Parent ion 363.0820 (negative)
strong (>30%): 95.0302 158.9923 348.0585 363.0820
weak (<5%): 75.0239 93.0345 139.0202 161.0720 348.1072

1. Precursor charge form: [M-H]-
2. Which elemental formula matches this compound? C17H17FN2O4S
3. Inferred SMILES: c1ccc(S(=O)(=O)Nc2ccc(OC)c(N3CCCC3=O)c2)c(F)c1
4. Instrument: Orbitrap ID-X
5. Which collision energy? stepped or merged NCE 20/30/60
